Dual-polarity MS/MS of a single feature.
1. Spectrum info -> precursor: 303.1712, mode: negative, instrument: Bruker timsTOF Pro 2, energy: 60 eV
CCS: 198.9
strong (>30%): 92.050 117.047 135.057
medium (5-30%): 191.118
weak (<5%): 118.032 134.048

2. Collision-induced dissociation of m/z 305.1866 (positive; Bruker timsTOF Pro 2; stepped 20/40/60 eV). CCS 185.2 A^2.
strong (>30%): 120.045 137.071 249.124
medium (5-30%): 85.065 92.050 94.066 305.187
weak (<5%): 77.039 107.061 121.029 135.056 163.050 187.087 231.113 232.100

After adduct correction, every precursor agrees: 304.1785 from 303.1712 as [M-H]-; 304.1793 from 305.1866 as [M+H]+.
formula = C17H24N2O3
fragments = from the [M+H]+ precursor, 249.124 C13H17N2O3+, 137.071 C7H9N2O+, 120.045 C7H6NO+, 94.066 C6H8N+, 92.050 C6H6N+
smiles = CC(C)(C)NC(=O)c1ccc(NC(=O)C2CCOCC2)cc1
